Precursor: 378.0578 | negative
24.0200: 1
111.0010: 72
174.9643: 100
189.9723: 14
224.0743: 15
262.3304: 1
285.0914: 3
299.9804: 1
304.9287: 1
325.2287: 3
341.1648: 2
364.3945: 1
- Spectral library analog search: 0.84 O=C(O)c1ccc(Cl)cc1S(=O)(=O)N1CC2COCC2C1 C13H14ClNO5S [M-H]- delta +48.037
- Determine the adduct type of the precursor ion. [M-H]-
- Best-fit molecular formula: C18H18ClNO4S
- Ion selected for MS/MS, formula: C18H17ClNO4S-
- What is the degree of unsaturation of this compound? 10
- Functional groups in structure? carboxylic acid, sulfonamide, benzene ring, piperidine, aryl chloride
- 2D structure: O=S(=O)(c1cccc(Cl)c1)N1CCC(C(=O)O)(c2ccccc2)CC1
- Instrument: Bruker timsTOF Pro 2
- Energy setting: 40 eV
- CCS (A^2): 193.5
